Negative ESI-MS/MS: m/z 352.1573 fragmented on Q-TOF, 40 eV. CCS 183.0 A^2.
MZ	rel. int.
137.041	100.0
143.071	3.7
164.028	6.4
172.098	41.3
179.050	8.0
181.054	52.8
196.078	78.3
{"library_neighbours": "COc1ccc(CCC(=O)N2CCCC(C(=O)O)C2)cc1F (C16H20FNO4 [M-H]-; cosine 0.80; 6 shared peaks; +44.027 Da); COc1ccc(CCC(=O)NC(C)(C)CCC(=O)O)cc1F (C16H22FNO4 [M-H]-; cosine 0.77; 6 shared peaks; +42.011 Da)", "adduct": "[M-H]-", "formula": "C18H24FNO5", "smiles": "COc1ccc(CCC(=O)NCC(C(=O)O)C2CCOCC2)cc1F"}
